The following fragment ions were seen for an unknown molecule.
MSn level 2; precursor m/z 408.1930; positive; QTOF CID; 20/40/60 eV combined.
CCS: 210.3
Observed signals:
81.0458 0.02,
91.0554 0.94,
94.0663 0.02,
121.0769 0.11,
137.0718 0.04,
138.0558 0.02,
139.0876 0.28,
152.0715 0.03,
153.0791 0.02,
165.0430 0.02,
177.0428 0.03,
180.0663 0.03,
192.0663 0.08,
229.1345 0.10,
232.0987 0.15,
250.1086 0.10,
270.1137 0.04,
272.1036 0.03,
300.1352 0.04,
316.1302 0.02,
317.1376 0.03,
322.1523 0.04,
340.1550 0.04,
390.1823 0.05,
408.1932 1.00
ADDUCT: [M+H]+
NEUTRAL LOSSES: H2O (water) to 390.1823
FORMULA: C23H25N3O4
SMILES: COc1ccc(NC(=O)C2CCOC2c2cnn(Cc3ccccc3)c2)cc1OC
